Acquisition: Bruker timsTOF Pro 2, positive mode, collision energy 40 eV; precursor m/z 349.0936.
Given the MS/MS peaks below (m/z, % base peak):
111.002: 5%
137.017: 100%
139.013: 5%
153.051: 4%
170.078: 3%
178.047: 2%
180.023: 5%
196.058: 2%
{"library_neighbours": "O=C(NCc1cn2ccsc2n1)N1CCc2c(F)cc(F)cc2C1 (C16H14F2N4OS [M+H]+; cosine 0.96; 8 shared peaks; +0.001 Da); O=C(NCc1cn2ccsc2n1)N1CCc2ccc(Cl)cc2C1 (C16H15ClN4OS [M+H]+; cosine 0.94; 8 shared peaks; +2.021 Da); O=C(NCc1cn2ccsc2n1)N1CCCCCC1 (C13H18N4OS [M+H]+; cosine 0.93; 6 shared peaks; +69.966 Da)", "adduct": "[M+H]+", "candidate_formulas": "C16H14F2N4OS (+2.0 ppm), C14H21Cl2F3O2 (-2.1 ppm), C10H19F2N2O7P (-10.0 ppm); 107 CHNOPSFCl formulas within 10 ppm", "formula": "C16H14F2N4OS", "rdbe": "11", "name": "5,8-difluoro-N-({imidazo[2,1-b][1,3]thiazol-6-yl}methyl)-1,2,3,4-tetrahydroisoquinoline-2-carboxamide", "smiles": "O=C(NCc1cn2ccsc2n1)N1CCc2c(F)ccc(F)c2C1"}
